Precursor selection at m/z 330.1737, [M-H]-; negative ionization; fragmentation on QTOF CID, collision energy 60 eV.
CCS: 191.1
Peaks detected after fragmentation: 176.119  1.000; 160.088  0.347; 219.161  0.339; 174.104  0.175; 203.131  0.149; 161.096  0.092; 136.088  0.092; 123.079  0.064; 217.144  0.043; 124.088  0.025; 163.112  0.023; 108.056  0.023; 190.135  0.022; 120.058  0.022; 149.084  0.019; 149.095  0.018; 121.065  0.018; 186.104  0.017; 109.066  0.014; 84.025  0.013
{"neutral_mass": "331.1808", "formula": "C17H22FN5O", "groups": "amide; pyrrolidine; aryl fluoride", "smiles": "C1(C2CC2)CN(C(=O)c2cc(F)c[nH]2)CC1c1nc(C(C)C)n[nH]1", "name": "5-[(3R,4R)-4-cyclopropyl-1-(4-fluoro-1H-pyrrole-2-carbonyl)pyrrolidin-3-yl]-3-(propan-2-yl)-1H-1,2,4-triazole"}
